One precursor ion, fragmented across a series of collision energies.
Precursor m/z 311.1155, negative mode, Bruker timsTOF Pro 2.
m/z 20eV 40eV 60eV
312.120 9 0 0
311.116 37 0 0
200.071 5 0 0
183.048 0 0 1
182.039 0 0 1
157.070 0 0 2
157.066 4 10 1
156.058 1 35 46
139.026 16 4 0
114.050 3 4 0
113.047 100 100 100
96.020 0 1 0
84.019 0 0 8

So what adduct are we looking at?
[M-H]-
Which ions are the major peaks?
139.026 C4H3N4O2-; 113.047 C3H5N4O-
State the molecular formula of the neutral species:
C16H16N4O3
Elucidated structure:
c12cccc(CC(=O)NCc3n[nH]c(=O)[nH]3)c1cc(OC)cc2
